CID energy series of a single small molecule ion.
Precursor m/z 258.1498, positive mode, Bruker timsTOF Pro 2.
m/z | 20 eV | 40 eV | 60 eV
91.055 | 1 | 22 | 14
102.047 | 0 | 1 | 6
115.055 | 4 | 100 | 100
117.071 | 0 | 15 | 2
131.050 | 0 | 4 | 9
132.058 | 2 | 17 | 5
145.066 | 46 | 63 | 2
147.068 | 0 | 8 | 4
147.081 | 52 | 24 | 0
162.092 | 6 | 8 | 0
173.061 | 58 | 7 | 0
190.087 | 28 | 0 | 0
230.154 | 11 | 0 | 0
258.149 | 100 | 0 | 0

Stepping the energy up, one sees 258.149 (C16H20NO2+) lose its lead to 115.055 (C9H7+).
Q: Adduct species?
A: [M+H-NH3]+
Q: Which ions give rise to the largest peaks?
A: 230.154 C15H20NO+; 190.087 C11H12NO2+; 173.061 C11H9O2+; 147.081 C10H11O+; 145.066 C10H9O+; 132.058 C9H8O+; 117.071 C9H9+; 115.055 C9H7+
Q: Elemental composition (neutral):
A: C16H22N2O2
Q: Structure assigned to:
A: 1-amino-4-methoxy-N-(3-methylcyclobutyl)-2,3-dihydro-1H-indene-1-carboxamide
Q: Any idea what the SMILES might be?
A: COc1cccc2c1CCC2(N)C(=O)NC1CC(C)C1
